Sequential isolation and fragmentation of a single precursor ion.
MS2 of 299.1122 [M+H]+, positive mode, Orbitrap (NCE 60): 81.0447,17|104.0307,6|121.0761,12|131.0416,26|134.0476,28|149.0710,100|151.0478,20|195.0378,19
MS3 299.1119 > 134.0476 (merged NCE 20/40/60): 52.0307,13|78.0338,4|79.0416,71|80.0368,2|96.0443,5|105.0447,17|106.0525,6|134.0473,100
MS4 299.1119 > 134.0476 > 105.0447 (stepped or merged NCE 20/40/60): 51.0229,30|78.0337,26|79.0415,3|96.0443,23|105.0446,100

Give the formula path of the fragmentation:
C13H14F3N4O+ -(C6H8F3N2)-> C7H6N2O+ -(CHO)-> C6H5N2+
1. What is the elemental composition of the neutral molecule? C13H13F3N4O
2. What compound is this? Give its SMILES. CCc1ccncc1NC(=O)c1ccn(CC(F)(F)F)n1
